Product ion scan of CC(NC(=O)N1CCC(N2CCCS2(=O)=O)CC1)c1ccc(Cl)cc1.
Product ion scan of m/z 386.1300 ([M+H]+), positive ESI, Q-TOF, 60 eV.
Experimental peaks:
+++ [>30%]	84.0815 / 103.0551 / 139.0320 / 160.0429 / 203.0503
++ [5-30%]	77.0386 / 82.0651 / 96.0808 / 110.0617 / 122.0289 / 139.0870
+ [<5%]	84.0455 / 94.0664 / 111.0894 / 112.0757 / 124.1114 / 137.0165 / 174.0586 / 231.0793
